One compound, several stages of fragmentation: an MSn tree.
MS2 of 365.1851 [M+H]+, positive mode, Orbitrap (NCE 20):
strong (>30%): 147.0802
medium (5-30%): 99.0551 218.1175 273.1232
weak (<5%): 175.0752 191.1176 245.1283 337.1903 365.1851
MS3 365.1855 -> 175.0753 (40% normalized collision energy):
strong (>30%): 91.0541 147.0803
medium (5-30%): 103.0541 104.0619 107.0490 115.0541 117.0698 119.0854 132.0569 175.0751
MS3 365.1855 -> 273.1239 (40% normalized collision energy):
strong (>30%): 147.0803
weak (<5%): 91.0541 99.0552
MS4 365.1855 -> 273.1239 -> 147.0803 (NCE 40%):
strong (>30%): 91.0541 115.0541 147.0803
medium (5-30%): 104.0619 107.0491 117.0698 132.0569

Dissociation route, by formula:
C22H25N2O3+ -(C11H14N2O)-> C11H11O2+
C22H25N2O3+ -(C7H8)-> C15H17N2O3+ -(C5H6N2O2)-> C10H11O+
From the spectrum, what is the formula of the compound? C22H24N2O3. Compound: 4-(6-methoxy-2,3-dihydro-1H-indene-1-carbonyl)-3-(2-methylphenyl)piperazin-2-one. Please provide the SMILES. COc1ccc2c(c1)C(C(=O)N1CCNC(=O)C1c1ccccc1C)CC2.
